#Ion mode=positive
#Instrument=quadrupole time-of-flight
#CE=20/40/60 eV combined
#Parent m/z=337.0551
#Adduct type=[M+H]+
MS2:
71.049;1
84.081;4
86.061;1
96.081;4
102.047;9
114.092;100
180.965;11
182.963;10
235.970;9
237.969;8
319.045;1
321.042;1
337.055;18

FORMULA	C15H17BrN2O2
RDBE	8
GROUPS	alcohol; tertiary amine; benzene ring; piperidine; aryl bromide
SMILES	OC1CCCN(Cc2ncc(-c3ccccc3Br)o2)C1
